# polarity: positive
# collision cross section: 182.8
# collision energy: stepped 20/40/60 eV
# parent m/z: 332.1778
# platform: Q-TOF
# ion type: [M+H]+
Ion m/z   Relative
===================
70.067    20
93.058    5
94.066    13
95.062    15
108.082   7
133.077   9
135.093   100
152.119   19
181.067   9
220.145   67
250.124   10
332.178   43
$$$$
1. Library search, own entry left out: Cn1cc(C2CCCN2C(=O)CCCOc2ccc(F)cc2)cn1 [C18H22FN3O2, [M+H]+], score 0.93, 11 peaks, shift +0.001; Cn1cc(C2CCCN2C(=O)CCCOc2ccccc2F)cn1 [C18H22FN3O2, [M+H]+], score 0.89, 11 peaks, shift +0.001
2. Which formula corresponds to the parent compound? C18H22FN3O2
3. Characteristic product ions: 70.067 = pyrrolinium (proline/pyrrolidine immonium)
4. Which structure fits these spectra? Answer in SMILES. Cn1cc(C2CCCN2C(=O)CCCOc2cccc(F)c2)cn1
5. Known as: 4-(3-fluorophenoxy)-1-[2-(1-methyl-1H-pyrazol-4-yl)pyrrolidin-1-yl]butan-1-one
